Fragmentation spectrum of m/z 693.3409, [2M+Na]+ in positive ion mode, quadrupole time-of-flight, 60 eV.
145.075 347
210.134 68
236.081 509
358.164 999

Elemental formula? C19H21N5O
Which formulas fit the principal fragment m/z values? 358.164 C19H21N5NaO+; 145.075 C9H9N2+
Functional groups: urea; benzene ring; pyridine; pyrazole
SMILES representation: O=C(NCCc1ccccn1)NCCc1ccn(-c2ccccc2)n1
